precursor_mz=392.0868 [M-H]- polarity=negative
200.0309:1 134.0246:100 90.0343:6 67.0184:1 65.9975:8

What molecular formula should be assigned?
C18H14F3N3O4
What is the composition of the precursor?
C18H13F3N3O4-
Major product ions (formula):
134.0246 C7H4NO2-; 90.0343 C6H4N-; 65.9975 C3NO-
Functional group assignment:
amide; benzene ring; furan; trifluoromethyl
Structure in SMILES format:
CN(CC(=O)Nc1ccccc1C(F)(F)F)C(=O)c1cc(-c2ccco2)on1
Which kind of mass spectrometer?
Bruker timsTOF Pro 2
Collision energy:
40 eV
Collision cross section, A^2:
183.8
